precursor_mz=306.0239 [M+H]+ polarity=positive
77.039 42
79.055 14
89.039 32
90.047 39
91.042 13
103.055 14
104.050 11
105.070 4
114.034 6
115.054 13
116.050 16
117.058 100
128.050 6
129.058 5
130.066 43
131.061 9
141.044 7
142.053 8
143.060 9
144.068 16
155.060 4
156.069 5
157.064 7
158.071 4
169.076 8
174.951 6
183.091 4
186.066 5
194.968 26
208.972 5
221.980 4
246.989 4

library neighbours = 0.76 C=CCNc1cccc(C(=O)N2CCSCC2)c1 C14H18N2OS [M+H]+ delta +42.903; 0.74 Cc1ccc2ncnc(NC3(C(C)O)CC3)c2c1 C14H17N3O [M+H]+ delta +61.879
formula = C13H12BrN3O
fragments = 144.068 C9H8N2+, 130.066 C9H8N+, 115.054 C9H7+, 91.042 C6H5N+, 90.047 C7H6+, 89.039 C7H5+, 79.055 C6H7+, 77.039 C6H5+
diagnostic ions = 77.039 = phenyl
groups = aniline nitrogen; benzene ring; pyrimidine; aryl bromide
smiles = C=CCNc1cccc(Oc2ncc(Br)cn2)c1
instrument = Bruker timsTOF Pro 2
collision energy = 60 eV
ccs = 162.3
